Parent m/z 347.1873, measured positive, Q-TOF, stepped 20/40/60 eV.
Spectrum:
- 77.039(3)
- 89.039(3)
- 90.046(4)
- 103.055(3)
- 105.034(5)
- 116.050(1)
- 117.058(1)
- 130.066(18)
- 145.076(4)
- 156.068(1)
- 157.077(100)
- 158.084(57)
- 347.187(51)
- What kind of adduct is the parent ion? [M+H]+
- State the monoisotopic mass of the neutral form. 346.1794
- Determine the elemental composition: C21H22N4O
- Write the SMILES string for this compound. C(=O)(c1ccccc1)N1CCN(Cc2ccc(-n3ccnc3)cc2)CC1
- Proposed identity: 1-benzoyl-4-{[4-(1H-imidazol-1-yl)phenyl]methyl}piperazine
